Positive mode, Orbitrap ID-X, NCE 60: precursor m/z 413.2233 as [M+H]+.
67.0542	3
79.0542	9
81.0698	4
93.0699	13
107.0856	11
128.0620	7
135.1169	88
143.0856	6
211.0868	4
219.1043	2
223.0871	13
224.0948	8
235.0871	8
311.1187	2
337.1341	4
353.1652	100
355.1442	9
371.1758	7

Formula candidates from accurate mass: C18H30FN6O2P (+2.0 ppm), C11H28F4N8O4 (-2.3 ppm), C27H28N2O2 (+2.3 ppm), C14H30ClF5N6 (+4.8 ppm); 44 CHNOPSFCl formulas within 5 ppm. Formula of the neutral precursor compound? C27H28N2O2. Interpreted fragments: 353.1652 C24H21N2O+, 135.1169 C10H15+, 93.0699 C7H9+. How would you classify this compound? Organoheterocyclic compounds > Benzimidazoles > Phenylbenzimidazoles. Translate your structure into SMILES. CC(C)Oc1ccc(-n2cnc3cc(C=Cc4ccc(C(C)(C)O)cc4)ccc32)cc1. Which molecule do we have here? (E)-LHF-535.
